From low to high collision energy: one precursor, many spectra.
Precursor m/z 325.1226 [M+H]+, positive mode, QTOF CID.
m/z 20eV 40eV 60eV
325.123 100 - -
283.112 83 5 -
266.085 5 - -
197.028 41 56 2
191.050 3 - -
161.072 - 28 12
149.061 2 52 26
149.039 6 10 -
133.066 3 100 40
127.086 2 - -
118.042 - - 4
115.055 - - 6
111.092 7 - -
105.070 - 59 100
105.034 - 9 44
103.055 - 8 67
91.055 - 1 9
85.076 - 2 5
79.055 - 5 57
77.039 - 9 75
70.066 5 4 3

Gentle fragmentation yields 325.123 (C15H21N2O4S+) as the main ion, while stronger fragmentation makes 105.070 (C8H9+) the main ion.
Fragments	283.112 C13H19N2O3S+; 197.028 C9H9O3S+; 133.066 C9H9O+; 105.070 C8H9+; 105.034 C7H5O+; 103.055 C8H7+; 79.055 C6H7+; 77.039 C6H5+
Formula	C15H20N2O4S
Smiles	CC(=O)NC1CCN(S(=O)(=O)c2ccc3c(c2)CCCO3)C1
